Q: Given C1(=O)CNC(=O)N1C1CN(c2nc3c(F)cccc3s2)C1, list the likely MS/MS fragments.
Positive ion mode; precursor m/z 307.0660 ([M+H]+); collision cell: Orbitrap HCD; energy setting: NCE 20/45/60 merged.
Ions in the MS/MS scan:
strong (>30%): 181.0230 307.0662
medium (5-30%): 154.0121 207.0389
weak (<5%): 111.0552 134.0059 162.0121 167.0201 180.0280 250.0447
